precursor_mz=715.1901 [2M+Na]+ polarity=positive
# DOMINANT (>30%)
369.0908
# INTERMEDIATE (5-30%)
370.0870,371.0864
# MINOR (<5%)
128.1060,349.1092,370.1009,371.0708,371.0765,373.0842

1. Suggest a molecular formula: C17H16ClFN4O
2. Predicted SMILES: Fc1ccc(C2CN(Cc3cn4cccnc4n3)CCO2)c(Cl)c1
3. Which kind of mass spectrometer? Bruker timsTOF Pro 2
4. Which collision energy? stepped 20/40/60 eV
